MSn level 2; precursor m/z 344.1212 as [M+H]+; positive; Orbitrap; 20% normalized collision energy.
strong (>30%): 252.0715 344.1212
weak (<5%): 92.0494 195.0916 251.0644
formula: C21H17N3S
fragments: 252.0715 C15H12N2S+
smiles: c1ccc(-c2csc(=Nc3ccccc3)n2Cc2cccnc2)cc1
